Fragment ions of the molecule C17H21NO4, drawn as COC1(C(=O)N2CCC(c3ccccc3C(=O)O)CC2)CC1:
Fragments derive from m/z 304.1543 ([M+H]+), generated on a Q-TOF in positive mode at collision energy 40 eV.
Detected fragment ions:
71.050 409 C4H7O+
73.065 171 C4H9O+
91.055 123 C7H7+
115.055 284 C9H7+
117.070 569 C9H9+
127.054 99 C10H7+
128.062 620 C10H8+
129.070 346 C10H9+
131.086 132 C10H11+
141.070 285 C11H9+
143.086 999 C11H11+
145.102 93 C11H13+
153.070 193 C12H9+
157.065 185 C11H9O+
168.081 122 C12H10N+
170.097 159 C12H12N+
171.081 220 C12H11O+
186.092 325 C12H12NO+
188.107 92 C12H14NO+
276.160 420 C16H22NO3+
CCS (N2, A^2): 170.9
